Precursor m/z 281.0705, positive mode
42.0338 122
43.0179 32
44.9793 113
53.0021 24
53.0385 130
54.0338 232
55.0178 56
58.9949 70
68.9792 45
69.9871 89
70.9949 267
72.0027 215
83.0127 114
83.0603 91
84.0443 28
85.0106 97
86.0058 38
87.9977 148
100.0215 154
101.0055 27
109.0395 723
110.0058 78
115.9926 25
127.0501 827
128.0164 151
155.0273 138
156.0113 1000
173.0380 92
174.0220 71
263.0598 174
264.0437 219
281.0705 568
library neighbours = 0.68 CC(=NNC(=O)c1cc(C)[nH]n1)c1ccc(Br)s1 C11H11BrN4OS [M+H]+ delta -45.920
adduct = [M+H]+
candidate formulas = C11H12N4O3S (+0.8 ppm), C6H15F2N2O6P (-1.3 ppm), C9H14F2N4S2 (+1.5 ppm), C19H8N2O (-1.6 ppm), C6H15F3N4OS2 (-2.6 ppm); 20 CHNOPSFCl formulas within 5 ppm
formula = C11H12N4O3S
groups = carboxylic acid; amide; pyrazole; thiazole
smiles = Cc1cc(C(=O)NCc2nc(C)c(C(=O)O)s2)n[nH]1
name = 4-methyl-2-{[(5-methyl-1H-pyrazol-3-yl)formamido]methyl}-1,3-thiazole-5-carboxylic acid
instrument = Orbitrap ID-X, MSn scans merged into one pseudo-MS2
collision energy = stepped or merged NCE 20/30/40/60
